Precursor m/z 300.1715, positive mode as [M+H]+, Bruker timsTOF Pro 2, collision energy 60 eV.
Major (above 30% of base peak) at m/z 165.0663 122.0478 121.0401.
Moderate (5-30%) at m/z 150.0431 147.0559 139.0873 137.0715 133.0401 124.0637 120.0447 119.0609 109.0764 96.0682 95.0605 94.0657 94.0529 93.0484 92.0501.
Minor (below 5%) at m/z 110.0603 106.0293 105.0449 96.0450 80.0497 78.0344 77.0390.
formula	C17H21N3O2
smiles	Cc1ccc(CCNC(=O)Nc2cn(C)c(=O)cc2C)cc1
